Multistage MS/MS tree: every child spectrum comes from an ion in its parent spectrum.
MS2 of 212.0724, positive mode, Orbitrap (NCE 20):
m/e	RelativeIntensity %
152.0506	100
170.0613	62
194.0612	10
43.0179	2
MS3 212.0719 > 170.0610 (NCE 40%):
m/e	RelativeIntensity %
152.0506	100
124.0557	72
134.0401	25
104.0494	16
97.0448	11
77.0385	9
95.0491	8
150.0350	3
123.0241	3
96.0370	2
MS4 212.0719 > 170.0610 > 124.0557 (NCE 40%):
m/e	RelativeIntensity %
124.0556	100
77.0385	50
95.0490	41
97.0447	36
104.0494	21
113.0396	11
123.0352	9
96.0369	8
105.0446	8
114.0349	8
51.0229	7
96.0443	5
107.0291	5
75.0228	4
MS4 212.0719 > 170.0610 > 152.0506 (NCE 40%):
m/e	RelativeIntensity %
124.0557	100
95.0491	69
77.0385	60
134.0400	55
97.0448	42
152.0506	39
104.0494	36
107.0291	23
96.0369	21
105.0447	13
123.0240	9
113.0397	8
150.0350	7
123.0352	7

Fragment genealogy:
C10H11FNO3+ -(C2H2O)-> C8H9FNO2+ -(CH2O2)-> C7H7FN+
C10H11FNO3+ -(C2H2O)-> C8H9FNO2+ -(H2O)-> C8H7FNO+
Q: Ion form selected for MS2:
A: [M+H]+
Q: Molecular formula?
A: C10H10FNO3
Q: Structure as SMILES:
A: CC(=O)N(C)c1c(F)cccc1C(=O)O
Q: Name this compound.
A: 3-fluoro-2-(N-methylacetamido)benzoic acid
